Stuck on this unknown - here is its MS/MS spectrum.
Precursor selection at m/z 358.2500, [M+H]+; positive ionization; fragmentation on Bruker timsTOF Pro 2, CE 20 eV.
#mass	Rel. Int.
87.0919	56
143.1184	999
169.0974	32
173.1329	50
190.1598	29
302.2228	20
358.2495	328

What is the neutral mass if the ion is [M+H]+? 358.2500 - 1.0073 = 357.2427 Da.
The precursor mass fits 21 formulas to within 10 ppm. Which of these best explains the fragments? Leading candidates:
C11H32FN9OS -2.1 ppm, 96%
C12H33FN7O2P +2.8 ppm, 96%
C21H31N3O2 +3.1 ppm, 100%
C11H29F2N9O2 +4.2 ppm, 97%
C14H28FN9O +7.4 ppm, 97%
Tie-break: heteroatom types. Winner C21H31N3O2 (+3.1 ppm, RDBE 8); runner-up C11H29F2N9O2 needs more element kinds.
Can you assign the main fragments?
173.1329 C13H17+, loss of C8H15N3O2
169.0974 C8H13N2O2+, loss of C13H19N
143.1184 C7H15N2O+, loss of C14H17NO
87.0919 C4H11N2+, loss of C17H21NO2
Putative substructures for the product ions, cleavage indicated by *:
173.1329 *CC1(c2ccc(C)c(C)c2)CCC1
169.0974 *C(=O)NC1CCN(C(=O)CC)C1
143.1184 *NC1CCN(C(=O)CC)C1
87.0919 *NC1CCN(*)C1
Structure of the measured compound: 3-{[1-(3,4-dimethylphenyl)cyclobutyl]methyl}-1-(1-propanoylpyrrolidin-3-yl)urea, C21H31N3O2, CCC(=O)N1CCC(NC(=O)NCC2(c3ccc(C)c(C)c3)CCC2)C1.
